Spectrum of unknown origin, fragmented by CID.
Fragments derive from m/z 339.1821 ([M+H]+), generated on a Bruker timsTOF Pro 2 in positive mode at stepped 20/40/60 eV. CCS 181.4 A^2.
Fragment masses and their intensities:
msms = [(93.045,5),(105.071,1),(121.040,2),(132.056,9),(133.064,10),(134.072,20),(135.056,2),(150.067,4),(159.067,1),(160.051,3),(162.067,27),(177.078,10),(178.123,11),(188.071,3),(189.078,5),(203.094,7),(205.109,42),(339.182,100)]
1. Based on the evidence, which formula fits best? C19H22N4O2
2. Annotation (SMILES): c1ccc(C(C)N(CC)C(=O)c2cnc3[nH]c(C)nc3c2)cc1OC
